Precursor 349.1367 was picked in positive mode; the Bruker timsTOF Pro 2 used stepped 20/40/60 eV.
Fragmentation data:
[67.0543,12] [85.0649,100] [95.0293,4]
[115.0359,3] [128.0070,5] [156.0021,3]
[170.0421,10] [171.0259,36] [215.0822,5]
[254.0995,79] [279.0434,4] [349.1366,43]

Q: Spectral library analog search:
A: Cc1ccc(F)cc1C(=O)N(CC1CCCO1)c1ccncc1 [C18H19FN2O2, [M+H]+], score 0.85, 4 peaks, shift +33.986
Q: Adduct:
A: [M+H]+
Q: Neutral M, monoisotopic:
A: 348.1285
Q: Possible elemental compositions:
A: C18H18F2N2O3 (+2.5 ppm), C10H23ClF2N6OS (-4.7 ppm), C13H24F3O5P (-5.5 ppm); 83 CHNOPSFCl formulas within 10 ppm
Q: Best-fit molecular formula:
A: C18H18F2N2O3
Q: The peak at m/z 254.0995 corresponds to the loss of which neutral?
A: C5H5NO
Q: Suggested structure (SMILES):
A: COc1cc(F)c(C(=O)N(CC2CCCO2)c2ccncc2)c(F)c1
